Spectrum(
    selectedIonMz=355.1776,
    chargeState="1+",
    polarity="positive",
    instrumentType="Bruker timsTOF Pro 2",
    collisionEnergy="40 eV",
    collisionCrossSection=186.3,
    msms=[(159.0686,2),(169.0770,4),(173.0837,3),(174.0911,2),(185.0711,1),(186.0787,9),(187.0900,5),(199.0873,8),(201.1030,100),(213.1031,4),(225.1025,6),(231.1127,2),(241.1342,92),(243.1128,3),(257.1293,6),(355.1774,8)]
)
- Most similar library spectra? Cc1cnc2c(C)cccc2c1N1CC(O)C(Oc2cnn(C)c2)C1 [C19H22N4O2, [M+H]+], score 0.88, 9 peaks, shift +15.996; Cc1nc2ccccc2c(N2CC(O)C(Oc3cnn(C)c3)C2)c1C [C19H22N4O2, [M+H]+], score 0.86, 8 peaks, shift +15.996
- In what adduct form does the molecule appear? [M+H]+
- neutral_monoisotopic_mass: 354.1692
- Identify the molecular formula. C19H22N4O3
- Total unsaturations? 11
- Enter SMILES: COc1cccc2c(N3CC(O)C(Oc4cnn(C)c4)C3)c(C)cnc12
